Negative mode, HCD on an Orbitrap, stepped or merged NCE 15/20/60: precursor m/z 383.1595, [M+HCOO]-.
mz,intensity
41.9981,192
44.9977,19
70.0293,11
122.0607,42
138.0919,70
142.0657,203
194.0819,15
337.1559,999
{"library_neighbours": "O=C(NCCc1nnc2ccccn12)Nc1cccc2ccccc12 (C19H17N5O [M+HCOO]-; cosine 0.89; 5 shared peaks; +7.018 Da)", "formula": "C20H22N2O3", "diagnostic_ions": "41.9981 = cyanate", "smiles": "c1ccc2ncc(CCNC(=O)C34CCC(C(=O)O)(CC3)C4)cc2c1"}
